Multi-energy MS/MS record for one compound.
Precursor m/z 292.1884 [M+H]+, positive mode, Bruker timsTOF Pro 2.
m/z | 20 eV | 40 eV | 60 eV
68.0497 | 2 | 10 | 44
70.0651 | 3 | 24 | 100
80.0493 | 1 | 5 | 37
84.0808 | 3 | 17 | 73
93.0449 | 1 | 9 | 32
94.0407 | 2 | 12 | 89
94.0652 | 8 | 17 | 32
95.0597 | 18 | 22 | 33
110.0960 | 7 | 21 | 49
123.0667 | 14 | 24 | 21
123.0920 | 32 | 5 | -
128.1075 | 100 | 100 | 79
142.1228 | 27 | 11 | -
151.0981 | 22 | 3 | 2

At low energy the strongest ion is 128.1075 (C7H14NO+), but at high energy 70.0651 (C4H8N+) outgrows it.
{"fragments": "142.1228 C8H16NO+, 128.1075 C7H14NO+, 123.0920 C7H11N2+, 110.0960 C7H12N+, 94.0652 C6H8N+, 84.0808 C5H10N+, 80.0493 C5H6N+, 70.0651 C4H8N+", "formula": "C13H21N7O", "smiles": "CC1CN(CCCNc2ccc3nnnn3n2)CC(C)O1", "name": "N-[3-(2,6-dimethylmorpholin-4-yl)propyl]-[1,2,3,4]tetrazolo[1,5-b]pyridazin-6-amine"}
